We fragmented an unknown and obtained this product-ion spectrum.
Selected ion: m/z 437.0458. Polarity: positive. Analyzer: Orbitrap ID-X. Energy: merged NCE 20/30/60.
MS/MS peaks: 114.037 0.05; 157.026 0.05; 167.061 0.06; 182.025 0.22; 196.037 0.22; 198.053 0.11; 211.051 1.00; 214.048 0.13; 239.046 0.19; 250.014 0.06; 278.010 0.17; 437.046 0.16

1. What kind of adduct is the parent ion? [M+Na]+
2. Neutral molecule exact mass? 414.0555
3. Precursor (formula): C16H18N2NaO7S2+
4. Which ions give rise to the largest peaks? 211.051 C7H12N2NaO2S+; 196.037 C10H7NNaO2+; 182.025 C6H9NNaO2S+
5. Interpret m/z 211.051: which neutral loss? C9H6O5S
6. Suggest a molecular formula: C16H18N2O7S2
7. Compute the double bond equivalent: 9
8. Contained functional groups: carboxylic acid, amide, lactam, sulfonic acid, thioether, benzene ring
9. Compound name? Sulbenicillin
10. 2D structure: CC1(C)SC2C(NC(=O)C(c3ccccc3)S(=O)(=O)O)C(=O)N2C1C(=O)O
